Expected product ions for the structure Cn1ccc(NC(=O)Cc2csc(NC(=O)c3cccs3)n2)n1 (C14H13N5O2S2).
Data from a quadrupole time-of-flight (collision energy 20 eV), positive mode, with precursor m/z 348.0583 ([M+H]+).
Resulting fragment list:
(98.071; 88) <C4H8N3+>
(110.990; 10) <C5H3OS+>
(124.051; 2) <C5H6N3O+>
(223.000; 25) <C9H7N2OS2+>
(224.997; 3)
(250.995; 100) <C10H7N2O2S2+>
(252.990; 9)
(330.048; 10) <C14H12N5OS2+>
(348.058; 66) <C14H14N5O2S2+>
Collision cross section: 178.6
